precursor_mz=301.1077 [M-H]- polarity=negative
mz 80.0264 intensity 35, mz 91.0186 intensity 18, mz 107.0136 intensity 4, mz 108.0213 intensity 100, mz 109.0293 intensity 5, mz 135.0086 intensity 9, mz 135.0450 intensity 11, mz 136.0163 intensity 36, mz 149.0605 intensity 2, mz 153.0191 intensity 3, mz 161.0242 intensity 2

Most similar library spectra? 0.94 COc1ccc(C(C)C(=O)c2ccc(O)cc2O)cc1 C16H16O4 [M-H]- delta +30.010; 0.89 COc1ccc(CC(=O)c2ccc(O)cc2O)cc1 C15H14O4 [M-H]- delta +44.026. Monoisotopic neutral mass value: 302.1154. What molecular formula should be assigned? C17H18O5. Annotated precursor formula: C17H17O5-. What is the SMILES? COc1cc(OC)cc(C(C)C(=O)c2ccc(O)cc2O)c1. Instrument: Orbitrap ID-X. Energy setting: 60% (normalized).
